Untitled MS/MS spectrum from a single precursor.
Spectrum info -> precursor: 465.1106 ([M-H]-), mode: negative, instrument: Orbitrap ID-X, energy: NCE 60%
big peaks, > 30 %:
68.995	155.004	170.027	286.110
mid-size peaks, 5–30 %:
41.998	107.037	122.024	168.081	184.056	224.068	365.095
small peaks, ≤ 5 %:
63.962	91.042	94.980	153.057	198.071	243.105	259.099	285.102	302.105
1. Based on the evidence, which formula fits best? C22H21F3N2O4S
2. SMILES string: Cc1c(C(=O)Nc2ccc(S(C)(=O)=O)cc2)cn(CCO)c1-c1ccccc1C(F)(F)F
3. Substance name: Esaxerenone
